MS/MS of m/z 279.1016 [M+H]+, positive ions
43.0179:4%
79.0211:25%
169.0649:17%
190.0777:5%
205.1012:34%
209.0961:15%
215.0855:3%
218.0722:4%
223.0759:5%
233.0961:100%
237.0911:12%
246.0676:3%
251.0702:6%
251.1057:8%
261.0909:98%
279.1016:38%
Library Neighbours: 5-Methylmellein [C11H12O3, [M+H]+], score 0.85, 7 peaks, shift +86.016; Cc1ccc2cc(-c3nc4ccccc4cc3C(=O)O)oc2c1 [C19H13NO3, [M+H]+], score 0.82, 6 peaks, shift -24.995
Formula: C18H14O3
Neutral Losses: H2O (water) to 261.0909
Class: Prenol lipids / Diterpenoids
Name: Dihydrotanshinone I
Smiles: Cc1cccc2c3c(ccc12)C1=C(C(=O)C3=O)C(C)CO1
Main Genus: Salvia
Instrument: Orbitrap ID-X
Collision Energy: NCE 30
